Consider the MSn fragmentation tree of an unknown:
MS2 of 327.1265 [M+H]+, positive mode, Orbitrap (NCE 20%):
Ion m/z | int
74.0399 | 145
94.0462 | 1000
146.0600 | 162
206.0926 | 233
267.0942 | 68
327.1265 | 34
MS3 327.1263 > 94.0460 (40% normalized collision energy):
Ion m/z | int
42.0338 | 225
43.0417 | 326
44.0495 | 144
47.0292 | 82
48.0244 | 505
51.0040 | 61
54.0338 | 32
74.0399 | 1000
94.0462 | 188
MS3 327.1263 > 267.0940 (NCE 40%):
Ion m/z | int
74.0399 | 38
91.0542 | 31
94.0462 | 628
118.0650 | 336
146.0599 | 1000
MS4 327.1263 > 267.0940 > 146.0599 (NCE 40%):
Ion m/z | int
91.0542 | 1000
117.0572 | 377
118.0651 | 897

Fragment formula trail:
C14H17F2N4O3+ -(C11H11N3O3)-> C3H6F2N+
C14H17F2N4O3+ -(CH4N2O)-> C13H13F2N2O2+ -(C4H5F2NO)-> C9H8NO+
FORMULA: C14H16F2N4O3
SMILES: NC(CC(F)F)C(=O)Nc1ccc(C2CC(=O)NC(=O)N2)cc1
